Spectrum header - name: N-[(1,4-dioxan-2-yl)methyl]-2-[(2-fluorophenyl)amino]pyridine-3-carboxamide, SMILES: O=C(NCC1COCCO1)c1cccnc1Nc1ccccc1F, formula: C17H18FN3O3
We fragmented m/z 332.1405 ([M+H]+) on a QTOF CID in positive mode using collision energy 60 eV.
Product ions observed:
High, over 30%: 140.0497,167.0610,215.0625. Mid, 5 to 30%: 78.0342,95.0297,133.0451,166.0528,186.0597,187.0666,195.0566,214.0541. Low, up to 5%: 113.0389,160.0566,168.0448,169.0756,188.0512.
Collision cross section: 182.8
